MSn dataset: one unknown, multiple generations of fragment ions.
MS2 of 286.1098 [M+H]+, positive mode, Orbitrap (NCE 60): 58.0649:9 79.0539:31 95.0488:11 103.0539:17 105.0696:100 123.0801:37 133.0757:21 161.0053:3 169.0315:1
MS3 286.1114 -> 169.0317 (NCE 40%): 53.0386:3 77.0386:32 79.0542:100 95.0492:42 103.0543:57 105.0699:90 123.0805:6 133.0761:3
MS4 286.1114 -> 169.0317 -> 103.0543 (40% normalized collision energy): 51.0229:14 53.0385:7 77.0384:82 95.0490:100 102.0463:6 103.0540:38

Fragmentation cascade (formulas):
C13H20NO4S+ -(C5H11NO2)-> C8H9O2S+ -(H2O2S)-> C8H7+
- Based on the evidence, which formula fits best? C13H19NO4S
- Enter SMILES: C(=O)(O)CCN(CC)S(=O)(=O)c1ccc(C)c(C)c1
